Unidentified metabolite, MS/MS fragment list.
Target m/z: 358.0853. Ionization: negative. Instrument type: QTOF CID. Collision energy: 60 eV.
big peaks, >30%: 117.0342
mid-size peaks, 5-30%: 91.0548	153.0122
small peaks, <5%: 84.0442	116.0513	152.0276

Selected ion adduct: [M-H]-
Uncharged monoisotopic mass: 359.0924
Fragment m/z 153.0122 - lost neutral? C11H11NO3
Which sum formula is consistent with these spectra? C19H18ClNO4
Degree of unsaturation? 11
Which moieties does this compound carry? carboxylic acid, amide, benzene ring, morpholine, aryl chloride
Any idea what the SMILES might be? O=C(O)c1ccc(CC(=O)N2CCOC(c3ccccc3Cl)C2)cc1
